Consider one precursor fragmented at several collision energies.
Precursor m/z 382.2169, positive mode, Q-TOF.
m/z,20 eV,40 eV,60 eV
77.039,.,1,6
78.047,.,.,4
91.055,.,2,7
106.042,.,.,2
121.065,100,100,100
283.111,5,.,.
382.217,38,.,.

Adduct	[M+H]+
Fragments	121.065 C8H9O+
Formula	C19H31N3O3S
Smiles	COc1ccc(CN2CCCN(S(=O)(=O)N3CCCCCC3)CC2)cc1
